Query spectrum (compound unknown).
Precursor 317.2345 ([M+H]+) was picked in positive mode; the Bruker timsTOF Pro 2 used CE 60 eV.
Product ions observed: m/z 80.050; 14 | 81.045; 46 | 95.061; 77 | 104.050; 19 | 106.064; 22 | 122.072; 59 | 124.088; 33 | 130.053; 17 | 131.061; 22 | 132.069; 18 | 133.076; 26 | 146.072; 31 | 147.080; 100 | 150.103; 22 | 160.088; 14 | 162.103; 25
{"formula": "C18H28N4O", "smiles": "CCC1CCC(N(C(=O)c2cc(C)nc(NC)n2)C2CC2)CC1"}
